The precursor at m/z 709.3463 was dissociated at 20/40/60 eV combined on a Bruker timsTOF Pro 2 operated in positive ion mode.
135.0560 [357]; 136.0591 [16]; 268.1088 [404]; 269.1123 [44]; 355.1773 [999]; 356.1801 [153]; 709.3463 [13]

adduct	[2M+H]+
formula	C19H22N4O3
precursor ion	C38H45N8O6+
name	N-[4-methyl-3-(morpholine-4-carbonyl)phenyl]-4H,5H,6H-pyrrolo[1,2-b]pyrazole-2-carboxamide
smiles	Cc1ccc(NC(=O)c2cc3n(n2)CCC3)cc1C(=O)N1CCOCC1
